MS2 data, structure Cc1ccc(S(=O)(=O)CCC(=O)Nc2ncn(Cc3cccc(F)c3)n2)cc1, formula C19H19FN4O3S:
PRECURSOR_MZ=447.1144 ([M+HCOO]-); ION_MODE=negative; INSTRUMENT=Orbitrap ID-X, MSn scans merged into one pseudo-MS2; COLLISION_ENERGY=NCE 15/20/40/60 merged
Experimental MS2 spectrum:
ProductMz	RelativeIntensity	label
401.1087	100	C19H18FN4O3S-
155.0169	87	C7H7O2S-
63.9621	40	O2S-
91.0550	18	C7H7-
44.9977	17
107.0499	5
137.0462	3	C5H5N4O-
109.0151	3	C3HN4O-
